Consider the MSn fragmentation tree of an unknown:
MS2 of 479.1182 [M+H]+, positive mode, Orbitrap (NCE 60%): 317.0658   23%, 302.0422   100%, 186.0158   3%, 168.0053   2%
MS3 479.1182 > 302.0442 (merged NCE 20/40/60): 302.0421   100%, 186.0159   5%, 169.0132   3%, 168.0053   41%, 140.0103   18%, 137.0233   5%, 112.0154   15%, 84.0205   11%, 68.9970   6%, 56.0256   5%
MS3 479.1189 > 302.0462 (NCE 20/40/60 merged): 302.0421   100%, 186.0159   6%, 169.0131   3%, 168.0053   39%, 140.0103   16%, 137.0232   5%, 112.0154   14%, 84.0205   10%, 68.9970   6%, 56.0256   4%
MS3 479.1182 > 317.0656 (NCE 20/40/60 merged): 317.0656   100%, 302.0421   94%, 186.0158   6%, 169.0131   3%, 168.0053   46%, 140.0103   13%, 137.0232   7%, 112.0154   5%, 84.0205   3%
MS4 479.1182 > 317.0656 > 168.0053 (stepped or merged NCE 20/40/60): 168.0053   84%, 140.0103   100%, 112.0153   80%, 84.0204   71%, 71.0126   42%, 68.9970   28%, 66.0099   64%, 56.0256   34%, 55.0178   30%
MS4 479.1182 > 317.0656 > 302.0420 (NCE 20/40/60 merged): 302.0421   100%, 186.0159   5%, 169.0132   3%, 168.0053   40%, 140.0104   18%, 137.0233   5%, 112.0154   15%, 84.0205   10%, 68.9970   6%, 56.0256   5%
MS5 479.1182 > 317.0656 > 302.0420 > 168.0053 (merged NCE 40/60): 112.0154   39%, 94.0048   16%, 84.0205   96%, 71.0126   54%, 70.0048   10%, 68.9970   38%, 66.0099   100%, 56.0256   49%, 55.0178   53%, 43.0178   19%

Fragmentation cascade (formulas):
C22H23O12+ -(C7H13O5)-> C15H10O7+
C22H23O12+ -(C6H10O5)-> C16H13O7+ -(CH3)-> C15H10O7+
FORMULA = C22H22O12
SMILES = c1(-c2ccc(O)c(O)c2)cc(=O)c2c(O)c(OC)c(OC3OC(CO)C(O)C(O)C3O)cc2o1
NAME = Nepitrin
REPORTED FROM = Salvia rosmarinus, Pentanema britannicum, among others
